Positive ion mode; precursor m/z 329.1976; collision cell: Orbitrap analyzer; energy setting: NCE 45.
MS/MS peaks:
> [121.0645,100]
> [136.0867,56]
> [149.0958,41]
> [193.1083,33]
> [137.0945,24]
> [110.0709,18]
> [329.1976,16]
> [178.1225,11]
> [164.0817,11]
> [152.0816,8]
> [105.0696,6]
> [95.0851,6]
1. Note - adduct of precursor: [M+H]+
2. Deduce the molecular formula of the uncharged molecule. C18H24N4O2
3. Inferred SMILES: CCOc1ccccc1CCNC(=O)C1CCc2nc(C)nn2C1
